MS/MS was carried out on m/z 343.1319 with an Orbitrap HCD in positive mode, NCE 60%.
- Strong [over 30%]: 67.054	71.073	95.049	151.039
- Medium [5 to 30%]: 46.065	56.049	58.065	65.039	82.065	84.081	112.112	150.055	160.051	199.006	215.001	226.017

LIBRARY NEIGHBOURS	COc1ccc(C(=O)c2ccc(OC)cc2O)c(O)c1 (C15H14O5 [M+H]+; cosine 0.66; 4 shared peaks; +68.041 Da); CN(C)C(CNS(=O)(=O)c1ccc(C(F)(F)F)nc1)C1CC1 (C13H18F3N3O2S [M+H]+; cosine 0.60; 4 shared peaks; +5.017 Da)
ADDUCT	[M+H]+
CANDIDATE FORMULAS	C9H20F5N4O2P (+0.6 ppm), C15H22N2O5S (-0.9 ppm), C18H27ClS2 (+1.0 ppm), C15H20ClFN4O2 (-3.7 ppm), C21H17F3O (+4.3 ppm); 36 CHNOPSFCl formulas within 5 ppm
FORMULA	C15H22N2O5S
SMILES	COc1ccc(C(=O)O)c(S(=O)(=O)NCC2CC(N(C)C)C2)c1
